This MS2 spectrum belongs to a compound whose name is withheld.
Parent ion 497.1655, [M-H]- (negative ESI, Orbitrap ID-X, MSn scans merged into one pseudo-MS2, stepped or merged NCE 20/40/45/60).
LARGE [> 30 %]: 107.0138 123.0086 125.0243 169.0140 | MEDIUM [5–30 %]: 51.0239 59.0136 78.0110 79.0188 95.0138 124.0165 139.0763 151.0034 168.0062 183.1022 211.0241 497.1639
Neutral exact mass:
498.1737
PRECURSOR_FORMULA:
C23H29O12-
Product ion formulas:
211.0241 C9H7O6-, 169.0140 C7H5O5-, 151.0034 C7H3O4-, 125.0243 C6H5O3-, 124.0165 C6H4O3-, 123.0086 C6H3O3-, 107.0138 C6H3O2-, 95.0138 C5H3O2-
Formula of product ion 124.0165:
C6H4O3-
The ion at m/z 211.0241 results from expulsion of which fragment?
C14H22O6
Diagnostic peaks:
169.0140 = gallate
What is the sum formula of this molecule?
C23H30O12
Degrees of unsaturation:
9
What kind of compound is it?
Saccharolipids
Predicted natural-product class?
Shikimates and Phenylpropanoids; Phenolic acids (C6-C1)
Annotated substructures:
carboxylic acid; ester; phenol; alcohol; glycoside; benzene ring
Resolved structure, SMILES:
CC(C)(O)C1CC=C(C(=O)OCC2OC(Oc3c(O)cc(C(=O)O)cc3O)C(O)C(O)C2O)CC1
Where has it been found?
Eucalyptus globulus
